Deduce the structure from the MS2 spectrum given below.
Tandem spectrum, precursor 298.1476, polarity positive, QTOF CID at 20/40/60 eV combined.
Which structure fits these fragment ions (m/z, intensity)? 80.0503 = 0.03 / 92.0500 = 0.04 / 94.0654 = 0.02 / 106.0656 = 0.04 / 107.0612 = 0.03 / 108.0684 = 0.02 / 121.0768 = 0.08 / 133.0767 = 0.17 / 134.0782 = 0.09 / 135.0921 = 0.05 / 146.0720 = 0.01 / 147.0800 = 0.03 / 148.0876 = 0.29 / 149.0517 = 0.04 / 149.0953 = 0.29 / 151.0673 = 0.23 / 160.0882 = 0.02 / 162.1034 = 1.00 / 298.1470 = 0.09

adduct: [M+H]+
formula: C16H16FN5
groups: tertiary amine, benzene ring, imidazole, pyrimidine, aryl fluoride
smiles: Cc1ncc2c(n1)CN(Cc1nc3c(F)cccc3[nH]1)CC2
name: 4-fluoro-2-({2-methyl-5H,6H,7H,8H-pyrido[3,4-d]pyrimidin-7-yl}methyl)-1H-1,3-benzodiazole
